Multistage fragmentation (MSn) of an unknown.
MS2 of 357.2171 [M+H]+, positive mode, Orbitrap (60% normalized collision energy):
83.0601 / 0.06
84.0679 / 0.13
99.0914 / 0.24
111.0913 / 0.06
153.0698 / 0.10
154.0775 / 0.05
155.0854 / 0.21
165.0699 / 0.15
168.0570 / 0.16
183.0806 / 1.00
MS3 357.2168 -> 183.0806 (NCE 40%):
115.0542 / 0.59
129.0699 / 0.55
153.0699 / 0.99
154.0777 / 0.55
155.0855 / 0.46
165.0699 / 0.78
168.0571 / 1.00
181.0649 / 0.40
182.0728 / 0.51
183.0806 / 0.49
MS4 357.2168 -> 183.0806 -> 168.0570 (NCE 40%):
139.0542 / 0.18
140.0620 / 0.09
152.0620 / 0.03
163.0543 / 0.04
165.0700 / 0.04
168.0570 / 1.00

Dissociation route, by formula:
C21H29N2O3+ -(C8H18N2O2)-> C13H11O+ -(CH3)-> C12H8O+
1. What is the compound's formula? C21H28N2O3
2. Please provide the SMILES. OCCOCCN1CCN(Cc2cccc(Oc3ccccc3)c2)CC1
